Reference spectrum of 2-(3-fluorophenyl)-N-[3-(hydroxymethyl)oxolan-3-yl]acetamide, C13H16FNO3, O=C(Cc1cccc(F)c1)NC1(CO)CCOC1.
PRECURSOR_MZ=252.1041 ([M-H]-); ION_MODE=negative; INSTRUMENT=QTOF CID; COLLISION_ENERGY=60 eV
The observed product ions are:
109.0459 999
89.0397 657
135.0252 156
134.0426 90
115.0182 29
Ion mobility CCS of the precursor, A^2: 157.8
